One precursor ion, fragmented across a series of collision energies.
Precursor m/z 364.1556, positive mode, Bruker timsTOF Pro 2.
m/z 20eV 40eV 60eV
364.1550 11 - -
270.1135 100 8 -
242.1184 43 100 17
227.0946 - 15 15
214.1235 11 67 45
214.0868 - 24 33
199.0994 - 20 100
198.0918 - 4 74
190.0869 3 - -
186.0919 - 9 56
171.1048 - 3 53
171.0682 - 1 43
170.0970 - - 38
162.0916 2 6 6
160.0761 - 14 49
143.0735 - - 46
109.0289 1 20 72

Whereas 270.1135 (C16H16NO3+) is the most intense fragment under gentle conditions, 199.0994 (C13H13NO+) prevails under harsh ones.
{"adduct": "[M+H]+", "fragments": "270.1135 C16H16NO3+, 242.1184 C15H16NO2+, 227.0946 C14H13NO2+, 214.1235 C14H16NO+, 214.0868 C13H12NO2+, 199.0994 C13H13NO+, 198.0918 C13H12NO+, 186.0919 C12H12NO+", "formula": "C22H21NO4", "smiles": "COc1ccc2c(c1)CCCN2C(=O)c1occc1COc1ccccc1", "name": "6-methoxy-1-[3-(phenoxymethyl)furan-2-carbonyl]-1,2,3,4-tetrahydroquinoline"}
